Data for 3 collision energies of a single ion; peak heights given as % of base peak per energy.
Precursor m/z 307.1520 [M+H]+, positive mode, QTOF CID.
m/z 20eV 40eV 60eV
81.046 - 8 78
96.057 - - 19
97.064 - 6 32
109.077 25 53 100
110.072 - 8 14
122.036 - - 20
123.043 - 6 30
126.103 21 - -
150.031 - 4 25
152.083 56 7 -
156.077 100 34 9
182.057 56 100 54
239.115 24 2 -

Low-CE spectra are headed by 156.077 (C6H10N3O2+); high-CE spectra are headed by 109.077 (C6H9N2+).
1. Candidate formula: C13H18N6O3
2. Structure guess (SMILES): N(C(=O)NCCCn1cccn1)c1cc(C(=O)OC)n(C)n1
